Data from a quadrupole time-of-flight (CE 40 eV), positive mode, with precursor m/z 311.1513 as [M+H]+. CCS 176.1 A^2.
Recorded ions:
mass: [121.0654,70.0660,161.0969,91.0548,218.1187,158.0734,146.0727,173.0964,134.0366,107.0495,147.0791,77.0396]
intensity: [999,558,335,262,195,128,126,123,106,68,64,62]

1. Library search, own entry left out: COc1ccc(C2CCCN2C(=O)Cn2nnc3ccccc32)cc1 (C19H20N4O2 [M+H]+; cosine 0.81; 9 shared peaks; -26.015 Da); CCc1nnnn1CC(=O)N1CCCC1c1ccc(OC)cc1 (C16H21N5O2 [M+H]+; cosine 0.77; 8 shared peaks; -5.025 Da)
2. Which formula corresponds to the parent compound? C17H18N4O2
3. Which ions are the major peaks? 218.1187 C13H16NO2+, 173.0964 C12H13O+, 161.0969 C11H13O+, 158.0734 C9H8N3+, 146.0727 C8H8N3+, 121.0654 C8H9O+, 91.0548 C7H7+, 70.0660 C4H8N+
4. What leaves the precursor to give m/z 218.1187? C4H3N3
5. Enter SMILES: COc1cccc(C2CCCN2C(=O)Cn2ccnc2C#N)c1
